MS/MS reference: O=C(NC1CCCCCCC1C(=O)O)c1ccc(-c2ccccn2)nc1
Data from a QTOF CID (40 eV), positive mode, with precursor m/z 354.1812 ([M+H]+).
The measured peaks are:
354.1818:29 336.1707:6 226.0617:23 201.0663:11 200.0822:37 185.0697:7 183.0558:100 182.0715:2 156.0682:14 155.0606:16 137.0963:7 109.1012:3
Collision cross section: 192.4
